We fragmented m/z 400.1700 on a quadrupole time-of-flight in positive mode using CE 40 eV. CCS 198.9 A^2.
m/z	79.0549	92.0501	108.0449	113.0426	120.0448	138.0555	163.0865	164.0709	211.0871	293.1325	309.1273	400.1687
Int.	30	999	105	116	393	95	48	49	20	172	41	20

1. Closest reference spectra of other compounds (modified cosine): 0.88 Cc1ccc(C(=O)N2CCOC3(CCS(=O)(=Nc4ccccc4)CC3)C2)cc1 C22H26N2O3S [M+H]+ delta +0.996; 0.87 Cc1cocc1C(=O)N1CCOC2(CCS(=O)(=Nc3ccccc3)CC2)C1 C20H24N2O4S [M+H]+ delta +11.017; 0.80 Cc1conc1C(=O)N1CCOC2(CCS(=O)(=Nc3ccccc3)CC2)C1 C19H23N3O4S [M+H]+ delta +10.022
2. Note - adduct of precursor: [M+H]+
3. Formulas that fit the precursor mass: C18H32ClF2NS2 (-1.4 ppm), C12H27FN7O3PS (+2.4 ppm), C21H25N3O3S (+2.7 ppm), C16H29ClF2N3O2P (-6.7 ppm); 109 CHNOPSFCl formulas within 10 ppm
4. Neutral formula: C21H25N3O3S
5. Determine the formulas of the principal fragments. 293.1325 C15H21N2O2S+, 120.0448 C7H6NO+, 92.0501 C6H6N+
6. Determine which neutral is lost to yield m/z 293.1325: C6H5NO
7. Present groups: amide; benzene ring; pyridine; morpholine
8. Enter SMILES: Cc1ccc(C(=O)N2CCOC3(CCS(=O)(=Nc4ccccc4)CC3)C2)cn1
